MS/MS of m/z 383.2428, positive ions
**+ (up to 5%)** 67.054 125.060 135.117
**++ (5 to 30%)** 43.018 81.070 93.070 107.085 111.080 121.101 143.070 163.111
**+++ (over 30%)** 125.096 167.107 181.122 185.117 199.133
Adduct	[M+H-H2O]+
Neutral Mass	400.2461
Candidate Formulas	C21H36O7 (0.0 ppm), C15H29FN10O2 (+0.5 ppm), C16H33N8O2P (-0.8 ppm), C14H36N6O5S (-1.8 ppm), C14H34ClFN8O2 (-4.1 ppm); 27 CHNOPSFCl formulas within 5 ppm
Formula	C21H36O7
Np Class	Polyketides; Polyethers
Smiles	CCC(O)CC1CCC(C(C)C(=O)OC(C)CC2CCC(C(C)C(=O)O)O2)O1
Name	Bonactin
Instrument	Orbitrap ID-X
Collision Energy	20% (normalized)
